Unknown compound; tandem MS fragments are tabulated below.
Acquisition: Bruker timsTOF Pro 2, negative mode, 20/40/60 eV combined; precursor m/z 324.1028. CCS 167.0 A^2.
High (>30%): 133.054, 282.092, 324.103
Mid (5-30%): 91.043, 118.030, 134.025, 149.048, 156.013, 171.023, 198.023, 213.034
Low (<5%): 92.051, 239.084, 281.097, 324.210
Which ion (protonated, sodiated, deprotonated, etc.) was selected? [M-H]-. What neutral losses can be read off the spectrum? C2H2O (ketene) to 282.092. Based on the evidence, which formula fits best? C14H19N3O4S. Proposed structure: CC(=O)Nc1ccc(S(=O)(=O)N2CCC(C(N)=O)CC2)cc1. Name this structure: 1-(4-acetamidobenzenesulfonyl)piperidine-4-carboxamide.
